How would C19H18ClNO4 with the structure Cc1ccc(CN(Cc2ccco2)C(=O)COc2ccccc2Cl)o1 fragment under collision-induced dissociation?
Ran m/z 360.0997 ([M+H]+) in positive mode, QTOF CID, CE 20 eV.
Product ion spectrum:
# +++, above 30% of base peak
95.0498
# ++, 5-30%
81.0342,198.0320,266.0586
Ion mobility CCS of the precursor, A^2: 181.8
